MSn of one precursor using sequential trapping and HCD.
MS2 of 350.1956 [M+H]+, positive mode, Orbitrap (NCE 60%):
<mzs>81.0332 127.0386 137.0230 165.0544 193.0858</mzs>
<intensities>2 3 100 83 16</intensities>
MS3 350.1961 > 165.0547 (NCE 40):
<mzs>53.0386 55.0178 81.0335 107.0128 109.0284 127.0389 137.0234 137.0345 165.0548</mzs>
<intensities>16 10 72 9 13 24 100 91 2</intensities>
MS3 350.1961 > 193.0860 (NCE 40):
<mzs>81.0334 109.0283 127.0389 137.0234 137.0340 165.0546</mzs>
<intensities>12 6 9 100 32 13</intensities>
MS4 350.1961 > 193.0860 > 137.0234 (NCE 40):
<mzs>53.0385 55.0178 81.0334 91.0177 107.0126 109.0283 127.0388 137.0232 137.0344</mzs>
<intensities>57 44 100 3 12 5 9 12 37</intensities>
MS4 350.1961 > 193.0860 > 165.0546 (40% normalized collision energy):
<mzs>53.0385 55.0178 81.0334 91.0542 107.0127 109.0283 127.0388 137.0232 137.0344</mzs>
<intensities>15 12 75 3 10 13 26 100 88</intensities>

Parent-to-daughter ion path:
C19H28NO5+ -(C10H19NO2)-> C9H9O3+
C19H28NO5+ -(C8H15NO2)-> C11H13O3+ -(C4H8)-> C7H5O3+
C19H28NO5+ -(C8H15NO2)-> C11H13O3+ -(C2H4)-> C9H9O3+
Question: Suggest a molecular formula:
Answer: C19H27NO5
Question: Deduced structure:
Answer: CCOC(=O)C1CCCN(C(=O)c2ccc(OCC)c(OCC)c2)C1
Question: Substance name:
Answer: ethyl 1-(3,4-diethoxybenzoyl)-3-piperidinecarboxylate
